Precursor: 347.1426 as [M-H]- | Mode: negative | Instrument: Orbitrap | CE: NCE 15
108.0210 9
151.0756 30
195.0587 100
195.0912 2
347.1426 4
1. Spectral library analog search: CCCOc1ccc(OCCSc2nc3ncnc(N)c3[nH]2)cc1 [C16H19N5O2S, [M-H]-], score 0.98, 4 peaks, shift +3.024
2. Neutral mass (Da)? 348.1508
3. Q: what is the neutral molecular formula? C18H24N2O3S
4. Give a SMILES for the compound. CCc1c(C)[nH]c(SCCOc2ccc(OC(C)C)cc2)nc1=O
